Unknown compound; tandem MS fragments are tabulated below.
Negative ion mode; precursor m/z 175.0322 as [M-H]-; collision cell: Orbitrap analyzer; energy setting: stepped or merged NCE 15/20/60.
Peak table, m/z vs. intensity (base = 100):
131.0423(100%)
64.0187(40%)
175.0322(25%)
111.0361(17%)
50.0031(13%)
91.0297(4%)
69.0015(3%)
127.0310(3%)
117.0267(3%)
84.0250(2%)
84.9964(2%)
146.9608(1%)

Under [M-H]-, neutral M equals 175.0322 + 1.0073 = 176.0395 Da.
3 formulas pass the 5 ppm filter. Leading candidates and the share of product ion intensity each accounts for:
C11H9Cl +1.1 ppm, 2%
C6H6F2N2O2 -1.5 ppm, 99%
C7H10FO2P -4.4 ppm, 65%
Anyone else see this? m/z 64.0187 fits C4H2N- from C6H6F2N2O2 but nothing from C7H10FO2P.
With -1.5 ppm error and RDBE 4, C6H6F2N2O2 fits the fragments better than the alternatives.
Product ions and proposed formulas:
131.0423 C5H5F2N2-, loss of carbon dioxide (CO2)
127.0310 C5H4FN2O-, loss of CHFO
111.0361 C5H4FN2-, loss of CHFO2
91.0297 C5H3N2-, loss of CH2F2O2
64.0187 C4H2N-, loss of C2H3F2NO2
Possible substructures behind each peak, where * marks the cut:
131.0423 *c1cnn(C)c1C(F)F
The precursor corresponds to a C6H6F2N2O2 species with structure Cn1ncc(C(=O)O)c1C(F)F.
